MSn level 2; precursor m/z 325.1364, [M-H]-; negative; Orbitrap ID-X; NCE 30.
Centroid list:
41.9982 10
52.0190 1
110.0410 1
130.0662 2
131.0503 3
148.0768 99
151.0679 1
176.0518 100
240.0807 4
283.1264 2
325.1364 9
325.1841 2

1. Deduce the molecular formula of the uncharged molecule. C19H19FN2O2
2. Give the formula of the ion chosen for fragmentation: C19H18FN2O2-
3. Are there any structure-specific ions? 41.9982 = cyanate
4. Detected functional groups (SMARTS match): amide; lactam; benzene ring; aryl fluoride
5. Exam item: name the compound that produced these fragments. N-[1-(4-fluorophenyl)-5-oxopyrrolidin-3-yl]-3-phenylpropanamide
6. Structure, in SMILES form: O=C(CCc1ccccc1)NC1CC(=O)N(c2ccc(F)cc2)C1
